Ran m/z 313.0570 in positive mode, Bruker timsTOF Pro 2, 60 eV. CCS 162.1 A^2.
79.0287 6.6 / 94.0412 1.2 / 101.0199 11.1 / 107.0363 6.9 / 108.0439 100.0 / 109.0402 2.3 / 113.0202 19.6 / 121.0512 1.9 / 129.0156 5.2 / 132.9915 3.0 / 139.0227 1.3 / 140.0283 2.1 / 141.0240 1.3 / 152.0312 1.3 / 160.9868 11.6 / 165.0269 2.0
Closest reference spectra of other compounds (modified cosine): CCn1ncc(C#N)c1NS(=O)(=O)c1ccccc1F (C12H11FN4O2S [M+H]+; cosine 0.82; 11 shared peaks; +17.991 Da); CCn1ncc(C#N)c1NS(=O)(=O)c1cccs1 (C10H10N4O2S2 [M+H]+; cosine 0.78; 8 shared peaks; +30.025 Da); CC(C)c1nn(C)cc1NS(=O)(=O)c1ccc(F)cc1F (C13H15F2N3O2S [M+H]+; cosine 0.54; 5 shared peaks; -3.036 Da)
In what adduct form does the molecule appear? [M+H]+
Formula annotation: C12H10F2N4O2S
Functional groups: nitrile, sulfonamide, benzene ring, pyrazole, aryl fluoride
SMILES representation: CCn1ncc(C#N)c1NS(=O)(=O)c1c(F)cccc1F
